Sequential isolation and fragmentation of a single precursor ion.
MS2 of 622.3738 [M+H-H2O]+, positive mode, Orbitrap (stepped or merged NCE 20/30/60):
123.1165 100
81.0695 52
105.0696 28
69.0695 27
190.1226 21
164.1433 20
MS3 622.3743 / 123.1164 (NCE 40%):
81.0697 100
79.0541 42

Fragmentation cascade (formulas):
C37H52NO7+, minus C28H37NO7 gives C9H15+
Formula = C37H53NO8
Class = Macrolides and analogues / Milbemycins
Name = Moxidectin
Smiles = CON=C1CC2(CC3CC(CC=C(C)CC(C)C=CC=C4COC5C(O)C(C)=CC(C(=O)O3)C45O)O2)OC(C(C)=CC(C)C)C1C
